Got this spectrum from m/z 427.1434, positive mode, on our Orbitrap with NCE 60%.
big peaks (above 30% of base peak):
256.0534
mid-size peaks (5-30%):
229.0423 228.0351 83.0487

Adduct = [M+H]+
Neutral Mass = 426.1362
Formula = C21H22N4O4S
Groups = amide; benzene ring; piperidine; thiazole
Smiles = Cc1nn(CC(=O)N2CCC3(CC2)OCCO3)c(=O)c2nc(-c3ccccc3)sc12
